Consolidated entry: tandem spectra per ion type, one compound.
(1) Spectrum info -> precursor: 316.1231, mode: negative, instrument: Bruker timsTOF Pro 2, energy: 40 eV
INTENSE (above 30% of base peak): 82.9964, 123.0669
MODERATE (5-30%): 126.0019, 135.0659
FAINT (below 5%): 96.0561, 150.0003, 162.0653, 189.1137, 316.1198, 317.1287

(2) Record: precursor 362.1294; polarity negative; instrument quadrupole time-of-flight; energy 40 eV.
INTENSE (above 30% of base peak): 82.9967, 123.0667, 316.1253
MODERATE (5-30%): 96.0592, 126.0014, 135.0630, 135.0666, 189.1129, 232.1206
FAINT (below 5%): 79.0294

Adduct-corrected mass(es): 317.1304 from 316.1231 as [M-H]-; 317.1312 from 362.1294 as [M+HCOO]-.
{"formula": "C15H19N5OS", "fragments": "from the [M-H]- precursor, 135.0659 C6H7N4-, 126.0019 C5H4NOS-, 123.0669 C5H7N4-, 82.9964 C4H3S-", "smiles": "CNc1cc(N2CCCC2CNC(=O)c2ccsc2)ncn1"}
